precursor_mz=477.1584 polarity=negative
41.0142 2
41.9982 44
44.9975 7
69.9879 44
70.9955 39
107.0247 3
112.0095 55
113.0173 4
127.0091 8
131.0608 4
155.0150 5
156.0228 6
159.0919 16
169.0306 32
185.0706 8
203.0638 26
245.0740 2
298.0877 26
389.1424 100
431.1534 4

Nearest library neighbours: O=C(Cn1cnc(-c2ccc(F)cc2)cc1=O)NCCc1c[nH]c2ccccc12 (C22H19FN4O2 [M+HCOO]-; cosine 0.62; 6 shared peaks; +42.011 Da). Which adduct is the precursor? [M+HCOO]-. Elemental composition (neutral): C24H24N4O2S. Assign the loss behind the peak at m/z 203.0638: C14H14N2O4. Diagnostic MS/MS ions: 41.9982 = cyanate. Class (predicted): Organoheterocyclic compounds > Indoles and derivatives > Indoles. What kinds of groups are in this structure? amide; benzene ring; indole; thiazole. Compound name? 2-[acetyl(benzyl)amino]-N-[2-(1H-indol-3-yl)ethyl]-4-methyl-1,3-thiazole-5-carboxamide. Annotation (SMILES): CC(=O)N(Cc1ccccc1)c1nc(C)c(C(=O)NCCc2c[nH]c3ccccc23)s1. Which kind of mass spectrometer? Orbitrap ID-X, MSn scans merged into one pseudo-MS2. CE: NCE 15/20/40/60 merged.
